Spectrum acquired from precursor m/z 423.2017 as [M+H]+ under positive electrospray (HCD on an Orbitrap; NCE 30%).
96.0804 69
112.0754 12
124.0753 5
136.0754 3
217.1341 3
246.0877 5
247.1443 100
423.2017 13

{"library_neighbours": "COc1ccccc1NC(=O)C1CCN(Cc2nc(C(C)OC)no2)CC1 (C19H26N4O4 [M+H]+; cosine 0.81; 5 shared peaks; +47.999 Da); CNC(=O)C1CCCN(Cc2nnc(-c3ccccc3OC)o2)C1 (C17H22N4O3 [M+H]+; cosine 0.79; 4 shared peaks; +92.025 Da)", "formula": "C21H25F3N4O2", "fragments": "247.1443 C14H19N2O2+; 112.0754 C6H10NO+; 96.0804 C6H10N+", "name": "N-(2-methoxyphenyl)-2-(3-{methyl[3-(trifluoromethyl)pyridin-2-yl]amino}piperidin-1-yl)acetamide", "smiles": "COc1ccccc1NC(=O)CN1CCCC(N(C)c2ncccc2C(F)(F)F)C1"}
